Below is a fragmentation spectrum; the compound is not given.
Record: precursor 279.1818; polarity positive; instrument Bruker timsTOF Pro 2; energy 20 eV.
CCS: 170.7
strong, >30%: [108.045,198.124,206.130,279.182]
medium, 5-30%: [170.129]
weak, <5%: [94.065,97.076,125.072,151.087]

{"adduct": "[M+H]+", "neutral_mass": "278.1743", "formula": "C14H22N4O2", "smiles": "CN(C)C(=O)CN1CCN(C(=O)c2cccn2C)CC1"}
